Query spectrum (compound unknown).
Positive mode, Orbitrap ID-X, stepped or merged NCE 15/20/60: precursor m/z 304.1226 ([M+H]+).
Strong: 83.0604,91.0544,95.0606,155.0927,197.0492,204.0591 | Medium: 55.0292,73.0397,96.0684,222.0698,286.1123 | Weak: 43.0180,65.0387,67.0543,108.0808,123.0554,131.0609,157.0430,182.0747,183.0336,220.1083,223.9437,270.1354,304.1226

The [M+H]+ assignment implies a neutral mass of 304.1226 - 1.0073 = 303.1153 Da.
Accurate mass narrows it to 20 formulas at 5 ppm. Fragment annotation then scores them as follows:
C14H17N5OS -0.2 ppm, 99%
C13H19ClFN3O2 +1.1 ppm, 85%
C12H19FN3O3P +1.7 ppm, 86%
C11H15F2N5O3 +3.4 ppm, 80%
C11H18FN5O2S -4.0 ppm, 83%
m/z 155.0927: C6H11N4O+ (C14H17N5OS); unassigned (C12H19FN3O3P).
Assigned: C14H17N5OS; ppm error -0.2; rings + double bonds 9.
Top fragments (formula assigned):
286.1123 C14H16N5S+, loss of water (H2O)
222.0698 C10H12N3OS+, loss of C4H6N2
204.0591 C10H10N3S+, loss of C4H8N2O
197.0492 C7H9N4OS+, loss of C7H9N
155.0927 C6H11N4O+, loss of C8H7NS
95.0606 C5H7N2+, loss of C9H11N3OS
91.0544 C7H7+, loss of C7H11N5OS; benzyl/tropylium
83.0604 C4H7N2+, loss of C10H11N3OS
73.0397 C2H5N2O+, loss of C12H13N3S
Spectrum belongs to N-benzyl-2-[(3-methyl-1H-pyrazol-1-yl)acetyl]hydrazinecarbothioamide (C14H17N5OS); structure given as Cc1ccn(CC(=O)NNC(=S)NCc2ccccc2)n1.
